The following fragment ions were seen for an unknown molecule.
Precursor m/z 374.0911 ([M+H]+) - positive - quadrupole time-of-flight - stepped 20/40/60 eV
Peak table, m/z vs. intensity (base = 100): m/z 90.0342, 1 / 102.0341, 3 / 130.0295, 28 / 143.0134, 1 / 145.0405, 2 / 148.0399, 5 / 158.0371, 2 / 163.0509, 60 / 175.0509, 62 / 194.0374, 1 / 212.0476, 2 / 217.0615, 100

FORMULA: C18H16ClN3O4
RDBE: 12
SMILES: COc1ccc(Cl)cc1NC(=O)CCn1[nH]c(=O)c2ccccc2c1=O
NAME: N-(5-chloro-2-methoxyphenyl)-3-(1,4-dioxo-1,2,3,4-tetrahydrophthalazin-2-yl)propanamide
